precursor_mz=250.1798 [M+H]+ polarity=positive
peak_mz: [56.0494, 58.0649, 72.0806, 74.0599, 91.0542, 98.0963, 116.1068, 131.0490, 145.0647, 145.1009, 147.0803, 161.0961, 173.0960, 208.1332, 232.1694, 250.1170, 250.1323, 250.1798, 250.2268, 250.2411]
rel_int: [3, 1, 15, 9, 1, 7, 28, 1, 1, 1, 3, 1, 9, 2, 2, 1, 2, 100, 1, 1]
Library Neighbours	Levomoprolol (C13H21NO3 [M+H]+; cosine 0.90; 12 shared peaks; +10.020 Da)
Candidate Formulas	C15H23NO2 (-1.4 ppm), C8H23N7S (-4.2 ppm), C8H20FN7O (+4.8 ppm); 4 CHNOPSFCl formulas within 5 ppm
Formula	C15H23NO2
Class	Benzenoids / Phenol ethers
Smiles	C=CCc1ccccc1OCC(O)CNC(C)C
Name	Alprenolol
Instrument	Orbitrap ID-X
Collision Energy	NCE 20%
